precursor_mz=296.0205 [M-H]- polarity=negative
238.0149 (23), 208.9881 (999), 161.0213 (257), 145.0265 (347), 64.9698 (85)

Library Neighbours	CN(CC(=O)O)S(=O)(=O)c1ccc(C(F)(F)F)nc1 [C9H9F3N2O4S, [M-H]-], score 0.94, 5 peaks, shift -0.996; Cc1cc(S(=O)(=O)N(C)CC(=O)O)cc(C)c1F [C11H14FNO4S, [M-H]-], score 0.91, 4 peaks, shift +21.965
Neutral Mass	297.0283
Formula	C10H10F3NO4S
Precursor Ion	C10H9F3NO4S-
Fragments	145.0265 C7H4F3-; 64.9698 HO2S-
Smiles	C(F)(F)(F)c1ccc(S(=O)(=O)N(C)CC(=O)O)cc1
Instrument	Orbitrap ID-X
Collision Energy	NCE 30%
